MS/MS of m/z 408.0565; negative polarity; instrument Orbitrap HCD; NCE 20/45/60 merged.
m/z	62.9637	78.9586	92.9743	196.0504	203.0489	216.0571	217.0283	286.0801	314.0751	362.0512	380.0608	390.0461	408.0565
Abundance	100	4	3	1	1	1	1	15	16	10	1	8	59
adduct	[M-H]-
formula	C14H15F3N3O6P
class	Benzodiazines
smiles	O=c1[nH]c2cc(C(F)(F)F)c(N3CCOCC3)cc2n(CP(=O)(O)O)c1=O
name	Fanapanel
